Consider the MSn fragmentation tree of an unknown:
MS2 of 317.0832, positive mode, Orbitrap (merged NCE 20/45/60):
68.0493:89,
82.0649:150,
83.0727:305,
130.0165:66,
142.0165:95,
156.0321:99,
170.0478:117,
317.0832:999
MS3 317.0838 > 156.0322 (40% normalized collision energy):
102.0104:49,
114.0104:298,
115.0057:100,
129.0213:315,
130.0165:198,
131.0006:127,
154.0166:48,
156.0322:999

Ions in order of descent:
C12H18ClN4O2S+ -(C6H11NO2S)-> C6H7ClN3+
1. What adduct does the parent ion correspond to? [M+H]+
2. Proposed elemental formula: C12H17ClN4O2S
3. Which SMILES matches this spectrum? c1nc(N2CCCN(S(=O)(=O)C3CC3)CC2)ncc1Cl
